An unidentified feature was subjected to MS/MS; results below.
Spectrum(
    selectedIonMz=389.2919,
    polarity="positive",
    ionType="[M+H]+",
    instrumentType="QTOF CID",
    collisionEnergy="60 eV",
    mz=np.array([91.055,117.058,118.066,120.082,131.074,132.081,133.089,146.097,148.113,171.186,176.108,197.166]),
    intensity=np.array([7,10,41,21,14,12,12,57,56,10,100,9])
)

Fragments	176.108 C11H14NO+, 148.113 C10H14N+, 146.097 C10H12N+
Formula	C22H36N4O2
Rdbe	7
Groups	tertiary amine, aniline nitrogen, urea, benzene ring, piperazine, morpholine
Smiles	CC(C)(C)CCN1CCN(C(=O)NCc2ccccc2N2CCOCC2)CC1
